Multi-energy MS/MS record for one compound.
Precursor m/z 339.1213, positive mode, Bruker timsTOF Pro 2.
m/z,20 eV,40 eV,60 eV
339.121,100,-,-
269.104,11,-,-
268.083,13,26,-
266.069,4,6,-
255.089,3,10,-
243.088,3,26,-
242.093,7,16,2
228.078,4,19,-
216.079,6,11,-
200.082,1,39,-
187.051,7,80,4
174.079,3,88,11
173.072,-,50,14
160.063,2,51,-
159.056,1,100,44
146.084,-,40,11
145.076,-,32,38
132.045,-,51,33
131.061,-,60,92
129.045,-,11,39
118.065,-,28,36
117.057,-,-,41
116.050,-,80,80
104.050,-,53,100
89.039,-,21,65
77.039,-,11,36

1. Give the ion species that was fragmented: [M+H]+
2. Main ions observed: 255.089 C13H11N4O2+; 243.088 C12H11N4O2+; 173.072 C10H9N2O+; 159.056 C9H7N2O+; 146.084 C9H10N2+; 145.076 C9H9N2+; 131.061 C8H7N2+; 129.045 C8H5N2+
3. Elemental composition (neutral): C16H14N6O3
4. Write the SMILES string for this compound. Cc1nc(Cc2noc(-c3cc(C4CC4)nc4onc(C)c34)n2)no1
